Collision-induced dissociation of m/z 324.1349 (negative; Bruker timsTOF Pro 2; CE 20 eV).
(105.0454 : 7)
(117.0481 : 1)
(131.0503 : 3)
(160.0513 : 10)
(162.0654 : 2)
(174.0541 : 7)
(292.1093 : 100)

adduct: [M-H]-
formula: C18H19N3O3
fragments: 292.1093 C17H14N3O2-; 174.0541 C10H8NO2-; 160.0513 C8H6N3O-; 131.0503 C9H7O-; 105.0454 C6H5N2-
neutral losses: CH4O (methanol) to 292.1093
smiles: [nH]1ccnc1C1CC(OC)CN1C(=O)c1cc2cccc(C)c2o1
